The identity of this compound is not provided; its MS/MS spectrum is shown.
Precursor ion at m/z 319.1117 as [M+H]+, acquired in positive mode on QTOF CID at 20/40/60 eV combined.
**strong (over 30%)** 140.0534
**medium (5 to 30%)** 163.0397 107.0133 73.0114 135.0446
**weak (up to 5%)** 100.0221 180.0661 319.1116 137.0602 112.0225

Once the [M+H]+ adduct is accounted for, M = 319.1117 - 1.0073 = 318.1044 Da.
Within 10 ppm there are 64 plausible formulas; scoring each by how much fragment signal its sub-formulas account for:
C9H18N8OS2 -0.2 ppm, 100%
C13H19FN2O4S -1.7 ppm, 100%
C16H18N2O3S +1.9 ppm, 100%
The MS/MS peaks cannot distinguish C16H18N2O3S from C9H18N8OS2. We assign C16H18N2O3S (+1.9 ppm error, RDBE 9).
Which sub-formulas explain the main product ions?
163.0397 C9H7O3+, loss of C7H12N2S
140.0534 C7H10NS+, loss of C9H9NO3
135.0446 C8H7O2+, loss of C8H12N2OS
107.0133 C6H3O2+, loss of C10H16N2OS
100.0221 C4H6NS+, loss of C12H13NO3
Substructures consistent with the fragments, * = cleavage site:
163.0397 *C(=O)c1ccc2c(c1)OCCO2
140.0534 *C(C)(C)c1ncc(C)s1
135.0446 *c1ccc2c(c1)OCCO2
100.0221 *c1ncc(C)s1
Confirmed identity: N-[2-(5-methyl-1,3-thiazol-2-yl)propan-2-yl]-2,3-dihydro-1,4-benzodioxine-6-carboxamide, C16H18N2O3S, Cc1cnc(C(C)(C)NC(=O)c2ccc3c(c2)OCCO3)s1
